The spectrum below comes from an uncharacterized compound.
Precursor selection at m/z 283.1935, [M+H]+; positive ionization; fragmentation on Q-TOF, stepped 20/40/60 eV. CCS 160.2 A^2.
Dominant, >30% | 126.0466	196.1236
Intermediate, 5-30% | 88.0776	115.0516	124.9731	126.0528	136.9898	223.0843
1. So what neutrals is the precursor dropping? C4H9NO (morpholine) to 196.1236
2. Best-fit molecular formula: C14H23FN4O
3. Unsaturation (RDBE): 5
4. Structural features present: tertiary amine; aniline nitrogen; morpholine; pyrimidine; aryl fluoride
5. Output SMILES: CCC(CC)(CNc1ncc(F)cn1)N1CCOCC1
